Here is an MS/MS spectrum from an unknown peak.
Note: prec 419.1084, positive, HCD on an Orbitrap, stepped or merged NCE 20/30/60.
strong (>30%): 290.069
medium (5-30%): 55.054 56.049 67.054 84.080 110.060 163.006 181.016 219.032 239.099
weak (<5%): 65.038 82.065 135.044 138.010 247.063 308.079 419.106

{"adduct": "[M+H]+", "neutral_mass": "418.1008", "diagnostic_ions": "84.080 = tetrahydropyridinium (piperidine type)", "formula": "C20H17ClF2N4O2", "name": "4-(7-CHLORO-4-OXO-3,4-DIHYDROQUINAZOLIN-3-YL)-N-(2,4-DIFLUOROPHENYL)PIPERIDINE-1-CARBOXAMIDE", "smiles": "O=C(Nc1ccc(F)cc1F)N1CCC(n2cnc3cc(Cl)ccc3c2=O)CC1"}
